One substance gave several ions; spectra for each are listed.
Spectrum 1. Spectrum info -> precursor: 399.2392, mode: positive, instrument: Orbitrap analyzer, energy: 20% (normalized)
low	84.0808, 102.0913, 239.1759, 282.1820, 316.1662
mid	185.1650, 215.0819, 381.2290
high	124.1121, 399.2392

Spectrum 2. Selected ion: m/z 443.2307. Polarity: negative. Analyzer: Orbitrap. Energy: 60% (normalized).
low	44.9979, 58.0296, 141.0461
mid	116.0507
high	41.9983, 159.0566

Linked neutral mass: 398.2319 from 399.2392 as [M+H]+; 398.2325 from 443.2307 as [M+HCOO]-
{"formula": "C22H30N4O3", "fragments": "from the [M+HCOO]- precursor, 159.0566 C9H7N2O-, 141.0461 C9H5N2-, 116.0507 C8H6N-, 41.9983 CNO-", "smiles": "CC1(O)CCN(C2CCN(C(=O)CCNC(=O)c3cc4ccccc4[nH]3)CC2)C1"}
